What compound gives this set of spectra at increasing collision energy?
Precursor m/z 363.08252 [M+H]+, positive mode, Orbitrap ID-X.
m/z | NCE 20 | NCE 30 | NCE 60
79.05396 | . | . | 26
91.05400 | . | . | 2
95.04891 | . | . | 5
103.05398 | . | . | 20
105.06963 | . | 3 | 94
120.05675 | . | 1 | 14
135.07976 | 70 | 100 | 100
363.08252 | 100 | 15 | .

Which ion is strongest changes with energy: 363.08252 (C17H19N2O3S2+) at the low end, 135.07976 (C9H11O+) at the high end.
fragments	135.07976 C9H11O+; 120.05675 C8H8O+; 105.06963 C8H9+; 103.05398 C8H7+; 79.05396 C6H7+
formula	C17H18N2O3S2
smiles	COc1ccc(CCNc2nc3c(S(C)(=O)=O)cccc3s2)cc1
